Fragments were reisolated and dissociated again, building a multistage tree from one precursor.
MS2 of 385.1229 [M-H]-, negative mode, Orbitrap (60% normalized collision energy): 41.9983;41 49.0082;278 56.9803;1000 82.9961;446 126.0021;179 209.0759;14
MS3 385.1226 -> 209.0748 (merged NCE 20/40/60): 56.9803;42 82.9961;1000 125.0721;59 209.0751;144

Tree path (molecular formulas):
C20H21N2O4S- -(C10H8O3)-> C10H13N2OS-
Formula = C20H22N2O4S
Smiles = O=C(O)c1ccc(C(=O)NC2CCN(C(=O)CCc3ccccc3)CC2)s1
